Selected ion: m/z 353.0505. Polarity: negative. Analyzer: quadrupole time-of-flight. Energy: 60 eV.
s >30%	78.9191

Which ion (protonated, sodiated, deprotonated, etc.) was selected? [M-H]-. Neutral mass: 354.0579. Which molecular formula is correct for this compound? C15H19BrN2O3. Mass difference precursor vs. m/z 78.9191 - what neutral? C15H18N2O3. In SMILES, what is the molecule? N(CC(C(=O)O)C1CCCCC1)C(=O)c1ccncc1Br.
